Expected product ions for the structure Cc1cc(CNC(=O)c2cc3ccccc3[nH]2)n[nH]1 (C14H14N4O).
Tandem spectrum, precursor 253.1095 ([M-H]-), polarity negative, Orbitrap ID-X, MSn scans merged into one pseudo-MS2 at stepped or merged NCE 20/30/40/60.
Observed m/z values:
m/z	Relative intensity	label
41.998	100.0	CNO-
116.051	59.2	C8H6N-
141.046	9.4	C9H5N2-
159.056	95.0	C9H7N2O-
171.056	3.3	C10H7N2O-
253.109	20.7	C14H13N4O-
